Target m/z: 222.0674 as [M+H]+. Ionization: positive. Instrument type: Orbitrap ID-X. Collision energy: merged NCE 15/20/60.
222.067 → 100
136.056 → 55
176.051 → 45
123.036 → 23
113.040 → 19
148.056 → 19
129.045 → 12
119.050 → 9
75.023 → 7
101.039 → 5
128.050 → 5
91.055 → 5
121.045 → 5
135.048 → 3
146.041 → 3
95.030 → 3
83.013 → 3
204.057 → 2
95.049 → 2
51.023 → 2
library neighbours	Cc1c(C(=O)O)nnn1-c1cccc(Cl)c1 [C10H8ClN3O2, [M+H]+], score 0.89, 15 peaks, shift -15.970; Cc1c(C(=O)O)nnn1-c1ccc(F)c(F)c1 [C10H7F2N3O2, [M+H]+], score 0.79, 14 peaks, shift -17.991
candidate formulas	C10H8FN3O2 (+0.3 ppm), C11H12NO2P (-2.0 ppm), C12H12ClNO (-2.8 ppm), C7H12ClF4N (+3.1 ppm), C5H9ClFN7 (+4.2 ppm); 7 CHNOPSFCl formulas within 5 ppm
formula	C10H8FN3O2
smiles	Cc1c(C(=O)O)nnn1-c1ccc(F)cc1
